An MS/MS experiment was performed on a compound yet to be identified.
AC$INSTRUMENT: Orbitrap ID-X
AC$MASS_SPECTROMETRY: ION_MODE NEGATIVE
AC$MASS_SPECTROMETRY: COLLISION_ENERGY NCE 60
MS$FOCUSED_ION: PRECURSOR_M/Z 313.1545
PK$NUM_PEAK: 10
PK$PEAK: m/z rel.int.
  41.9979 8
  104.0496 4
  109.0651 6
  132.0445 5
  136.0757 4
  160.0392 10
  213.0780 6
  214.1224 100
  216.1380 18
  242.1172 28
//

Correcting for [M-H]-, the parent compound comes out at 313.1545 + 1.0073 = 314.1618 Da.
Entry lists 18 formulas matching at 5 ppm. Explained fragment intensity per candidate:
C12H23N6O2P -0.7 ppm, 100%
C11H19FN8O2 +0.9 ppm, 100%
C13H23ClN6O -1.3 ppm, 95%
C18H22N2O3 -4.0 ppm, 100%
C9H24FN6O3P -4.4 ppm, 85%
Coverage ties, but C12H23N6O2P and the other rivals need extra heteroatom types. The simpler C18H22N2O3 is right (-4.0 ppm; RDBE 9).
The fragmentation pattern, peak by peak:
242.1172 C15H16NO2-, loss of C3H5NO
216.1380 C14H18NO-, loss of C4H3NO2
214.1224 C14H16NO-, loss of C4H5NO2
213.0780 C13H11NO2-, loss of C5H10NO
132.0445 C8H6NO-, loss of C10H15NO2
109.0651 C7H9O-, loss of C11H12N2O2
41.9979 CNO-, loss of C17H21NO2; cyanate
Structural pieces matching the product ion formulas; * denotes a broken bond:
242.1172 *C(=O)C1CCCCC1C(=O)N(*)Cc1ccccc1
216.1380 *C1CCCCC1C(=O)N(*)Cc1ccccc1
214.1224 *C1CCCCC1C(=O)N(*)Cc1ccccc1
132.0445 *C(=O)N(*)Cc1ccccc1
Record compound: 2-{[benzyl(2-cyanoethyl)amino]carbonyl}cyclohexanecarboxylic acid [C18H22N2O3] N#CCCN(Cc1ccccc1)C(=O)C1CCCCC1C(=O)O
